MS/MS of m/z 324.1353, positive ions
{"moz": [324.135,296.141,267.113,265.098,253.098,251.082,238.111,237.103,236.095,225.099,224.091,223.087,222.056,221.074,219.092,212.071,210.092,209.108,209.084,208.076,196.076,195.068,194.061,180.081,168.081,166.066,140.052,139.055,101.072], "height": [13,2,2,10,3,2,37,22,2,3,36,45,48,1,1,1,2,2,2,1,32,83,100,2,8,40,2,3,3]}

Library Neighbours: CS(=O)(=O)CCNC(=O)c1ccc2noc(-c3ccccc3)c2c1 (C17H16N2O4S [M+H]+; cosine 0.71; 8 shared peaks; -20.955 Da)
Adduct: [M+H]+
Candidate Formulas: C9H19FN7O3P (+2.9 ppm), C18H17N3O3 (+3.2 ppm), C16H14FN7 (-4.5 ppm), C12H18N7O2P (+6.4 ppm), C15H21N3O3S (-7.2 ppm); 42 CHNOPSFCl formulas within 10 ppm
Formula: C18H17N3O3
Fragments: 223.087 C14H11N2O+, 222.056 C14H8NO2+, 195.068 C13H9NO+, 194.061 C13H8NO+, 166.066 C12H8N+
Rdbe: 12
Smiles: CNC(=O)CN(C)C(=O)c1cc(-c2ccco2)nc2ccccc12
Instrument: Bruker timsTOF Pro 2
Collision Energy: 40 eV
Ccs: 177.1
